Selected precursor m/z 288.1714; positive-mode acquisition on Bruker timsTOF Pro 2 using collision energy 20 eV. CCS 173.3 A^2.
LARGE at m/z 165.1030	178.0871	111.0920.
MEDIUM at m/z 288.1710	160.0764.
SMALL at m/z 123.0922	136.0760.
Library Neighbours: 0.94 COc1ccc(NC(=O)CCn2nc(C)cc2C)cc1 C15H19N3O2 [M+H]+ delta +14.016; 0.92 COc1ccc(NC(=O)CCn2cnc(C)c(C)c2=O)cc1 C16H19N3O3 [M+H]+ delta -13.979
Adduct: [M+H]+
Neutral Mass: 287.1634
Formula: C16H21N3O2
Smiles: COc1ccc(NC(=O)CCn2nc(C)c(C)c2C)cc1
